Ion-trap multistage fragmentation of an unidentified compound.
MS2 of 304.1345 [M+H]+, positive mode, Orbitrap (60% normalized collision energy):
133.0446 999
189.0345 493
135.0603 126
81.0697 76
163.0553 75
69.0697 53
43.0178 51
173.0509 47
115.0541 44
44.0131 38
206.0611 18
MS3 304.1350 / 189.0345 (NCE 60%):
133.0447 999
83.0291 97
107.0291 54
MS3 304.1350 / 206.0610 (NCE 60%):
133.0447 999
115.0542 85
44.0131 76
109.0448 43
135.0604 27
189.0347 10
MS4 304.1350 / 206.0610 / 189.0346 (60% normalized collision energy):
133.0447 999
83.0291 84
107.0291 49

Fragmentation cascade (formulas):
C17H19FNO3+, minus C6H13NO gives C11H6FO2+
C17H19FNO3+, minus C6H10O gives C11H9FNO2+, minus H3N gives C11H6FO2+
What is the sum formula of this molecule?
C17H18FNO3
Structure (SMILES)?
c1cc(F)ccc1-c1ccc(C(=O)NC2(C)CCOCC2)o1
